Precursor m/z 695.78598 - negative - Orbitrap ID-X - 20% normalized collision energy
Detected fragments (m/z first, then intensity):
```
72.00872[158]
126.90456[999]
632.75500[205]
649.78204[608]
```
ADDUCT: [M+HCOO]-
FORMULA: C15H12I3NO4
PRECURSOR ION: C16H13I3NO6-
FRAGMENTS: 649.78204 C15H11I3NO4-; 632.75500 C15H8I3O4-; 126.90456 I-; 72.00872 C2H2NO2-
CLASS: Amino acids, peptides, and analogues
NP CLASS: Amino acids and Peptides / Small peptides / Aminoacids
NAME: liothyronine
SMILES: NC(Cc1cc(I)c(Oc2ccc(O)c(I)c2)c(I)c1)C(=O)O
REPORTED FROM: Homo sapiens
